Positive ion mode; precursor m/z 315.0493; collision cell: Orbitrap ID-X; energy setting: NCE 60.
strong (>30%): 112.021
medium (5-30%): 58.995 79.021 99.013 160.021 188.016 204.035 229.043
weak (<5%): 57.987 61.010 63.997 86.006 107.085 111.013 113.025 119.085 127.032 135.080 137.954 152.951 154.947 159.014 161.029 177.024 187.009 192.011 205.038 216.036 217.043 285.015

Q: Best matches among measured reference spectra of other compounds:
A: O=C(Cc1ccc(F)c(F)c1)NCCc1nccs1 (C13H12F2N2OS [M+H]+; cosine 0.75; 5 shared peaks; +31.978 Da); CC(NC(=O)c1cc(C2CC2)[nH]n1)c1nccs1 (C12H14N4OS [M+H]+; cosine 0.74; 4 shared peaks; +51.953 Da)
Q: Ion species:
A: [M]+
Q: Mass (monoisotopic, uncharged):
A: 315.0500
Q: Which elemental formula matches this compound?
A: C15H13N3OS2
Q: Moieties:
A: amide; thiol; benzene ring; pyridine; thiazole
Q: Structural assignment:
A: O=C(NCCc1nccs1)c1cnc2c(S)cccc2c1
